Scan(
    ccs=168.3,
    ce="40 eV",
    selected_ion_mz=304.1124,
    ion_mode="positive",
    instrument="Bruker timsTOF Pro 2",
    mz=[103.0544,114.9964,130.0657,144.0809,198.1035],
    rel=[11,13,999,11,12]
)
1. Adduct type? [M+H-H2O]+
2. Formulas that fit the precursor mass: C10H22F3N3OS2 (+0.2 ppm), C9H18F3N3O6 (+2.9 ppm), C15H19N3O3S (+3.0 ppm), C13H21F2N3S2 (+3.7 ppm); 53 CHNOPSFCl formulas within 10 ppm
3. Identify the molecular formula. C15H19N3O3S
4. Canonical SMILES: CC(C)n1cnc(S(=O)(=O)Nc2ccccc2C=CCO)c1
5. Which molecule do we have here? N-[2-(3-hydroxyprop-1-en-1-yl)phenyl]-1-(propan-2-yl)-1H-imidazole-4-sulfonamide
